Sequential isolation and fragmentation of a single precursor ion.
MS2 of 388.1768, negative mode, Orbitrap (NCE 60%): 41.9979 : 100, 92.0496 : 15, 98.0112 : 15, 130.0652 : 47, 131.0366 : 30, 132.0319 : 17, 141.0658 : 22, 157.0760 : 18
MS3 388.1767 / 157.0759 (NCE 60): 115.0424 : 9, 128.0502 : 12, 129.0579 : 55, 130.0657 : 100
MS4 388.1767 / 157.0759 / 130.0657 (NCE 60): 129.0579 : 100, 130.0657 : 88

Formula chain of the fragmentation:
C22H22N5O2-, minus C12H13N3O2 gives C10H9N2-, minus CHN gives C9H8N-
Adduct: [M-H]-
Formula: C22H23N5O2
Smiles: CC(C)C(C(=O)NCCc1c[nH]c2ccccc12)n1nnc2ccccc2c1=O
Name: EiM07-17983
